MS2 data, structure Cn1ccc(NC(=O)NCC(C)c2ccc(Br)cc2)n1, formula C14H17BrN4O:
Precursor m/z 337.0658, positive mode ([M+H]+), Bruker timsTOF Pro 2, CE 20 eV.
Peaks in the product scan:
BIG PEAKS (above 30% of base peak): 196.997 [C9H10Br+]	214.023 [C9H13BrN+]	337.067 [C14H18BrN4O+]
MID-SIZE PEAKS (5-30%): 98.072 [C4H8N3+]	124.051 [C5H6N3O+]	141.078 [C5H9N4O+]	168.965 [C7H6Br+]
SMALL PEAKS (below 5%): 118.078 [C9H10+]
Ion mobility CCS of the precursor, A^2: 164.7
